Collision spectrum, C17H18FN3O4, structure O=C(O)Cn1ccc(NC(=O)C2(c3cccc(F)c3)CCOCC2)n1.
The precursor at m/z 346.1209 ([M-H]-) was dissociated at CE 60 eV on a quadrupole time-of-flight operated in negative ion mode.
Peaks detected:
- 81.0336 [2] = C5H5O-
- 101.0392 [9] = C8H5-
- 108.0194 [54] = C4H2N3O-
- 121.0456 [70] = C8H6F-
- 128.0638 [4]
- 135.0612 [29] = C9H8F-
- 147.0609 [38] = C10H8F-
- 149.0768 [36] = C10H10F-
- 159.0574 [8]
- 159.0629 [23] = C11H8F-
- 175.0570 [25] = C11H8FO-
- 177.0720 [100] = C11H10FO-
- 179.0872 [69] = C11H12FO-
- 180.0786 [2]
- 196.0862 [2]
- 208.0883 [10]
- 236.0835 [7] = C14H10N3O-
